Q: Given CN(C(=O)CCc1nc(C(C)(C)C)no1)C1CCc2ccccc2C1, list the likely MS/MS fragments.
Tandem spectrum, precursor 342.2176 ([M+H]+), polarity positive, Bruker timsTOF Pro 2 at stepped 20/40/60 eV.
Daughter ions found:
low abundance: 162.129
less abundant: 114.056,116.063,129.071,181.098,212.140,244.134
abundant: 91.055,131.087,342.218
